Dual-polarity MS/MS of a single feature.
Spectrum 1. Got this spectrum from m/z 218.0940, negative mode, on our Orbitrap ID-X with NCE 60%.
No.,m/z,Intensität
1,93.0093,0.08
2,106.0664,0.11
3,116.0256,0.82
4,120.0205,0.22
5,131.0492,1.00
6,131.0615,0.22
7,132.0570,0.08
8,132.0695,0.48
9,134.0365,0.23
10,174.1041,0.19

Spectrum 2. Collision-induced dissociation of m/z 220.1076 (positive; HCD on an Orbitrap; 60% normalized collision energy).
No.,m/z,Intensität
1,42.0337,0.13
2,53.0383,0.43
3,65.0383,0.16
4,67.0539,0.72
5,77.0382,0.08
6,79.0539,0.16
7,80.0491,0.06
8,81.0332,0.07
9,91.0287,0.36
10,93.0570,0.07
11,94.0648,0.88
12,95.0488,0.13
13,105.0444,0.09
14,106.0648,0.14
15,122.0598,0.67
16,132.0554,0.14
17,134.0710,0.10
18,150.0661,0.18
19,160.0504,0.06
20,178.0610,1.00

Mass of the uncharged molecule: 219.1013 from 218.0940 as [M-H]-, 219.1003 from 220.1076 as [M+H]+.
formula	C11H13N3O2
fragments	from the [M-H]- precursor, 174.1041 C10H12N3-; 134.0365 C6H4N3O-; 132.0570 C7H6N3-; 116.0256 C6H2N3-
smiles	c1nn(C(C)C)c2nc(C)cc(C(=O)O)c12
